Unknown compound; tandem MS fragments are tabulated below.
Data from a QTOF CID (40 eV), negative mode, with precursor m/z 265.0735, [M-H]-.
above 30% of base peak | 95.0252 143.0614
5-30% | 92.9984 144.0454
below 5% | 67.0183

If [M-H]- is correct, the neutral compound is 265.0735 + 1.0073 = 266.0808 Da.
Formula: C14H10N4O2, +1.5 ppm, RDBE 12 (one of 25 candidates at 10 ppm).
Subformula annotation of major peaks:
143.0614 C9H7N2-, loss of C5H2N2O2
95.0252 C4H3N2O-, loss of C10H6N2O
Interpreted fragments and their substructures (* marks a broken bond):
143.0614 *Nc1cccc2cccnc12
95.0252 *c1ccc(=O)[nH]n1
The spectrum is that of 6-oxo-N-(quinolin-8-yl)-1,6-dihydropyridazine-3-carboxamide, C14H10N4O2, SMILES O=C(Nc1cccc2cccnc12)c1ccc(=O)[nH]n1.
